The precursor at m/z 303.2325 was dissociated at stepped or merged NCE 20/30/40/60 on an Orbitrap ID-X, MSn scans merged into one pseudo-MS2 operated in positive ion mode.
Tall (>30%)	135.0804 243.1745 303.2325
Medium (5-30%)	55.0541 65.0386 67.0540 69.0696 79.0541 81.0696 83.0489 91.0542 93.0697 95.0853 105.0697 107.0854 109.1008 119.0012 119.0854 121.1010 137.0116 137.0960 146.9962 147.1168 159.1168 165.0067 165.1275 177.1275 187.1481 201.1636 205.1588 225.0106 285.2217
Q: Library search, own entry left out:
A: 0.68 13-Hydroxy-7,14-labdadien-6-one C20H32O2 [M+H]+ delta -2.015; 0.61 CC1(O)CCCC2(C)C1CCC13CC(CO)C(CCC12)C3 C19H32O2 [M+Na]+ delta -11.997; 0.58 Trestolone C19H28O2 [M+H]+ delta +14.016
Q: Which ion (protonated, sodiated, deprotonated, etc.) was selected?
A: [M+H-H2O]+
Q: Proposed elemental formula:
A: C20H32O3
Q: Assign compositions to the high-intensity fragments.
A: 285.2217 C20H29O+, 243.1745 C17H23O+, 135.0804 C9H11O+, 107.0854 C8H11+, 95.0853 C7H11+, 93.0697 C7H9+, 91.0542 C7H7+, 81.0696 C6H9+
Q: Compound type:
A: Lipids and lipid-like molecules > Prenol lipids > Diterpenoids
Q: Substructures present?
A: carboxylic acid; ketone
Q: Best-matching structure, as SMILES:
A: CC1=CC(=O)CC2C1(C)CCC(C)C2(C)CCC(C)CC(=O)O
Q: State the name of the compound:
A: DITERPENE DERIV 329
Q: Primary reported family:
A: Asteraceae
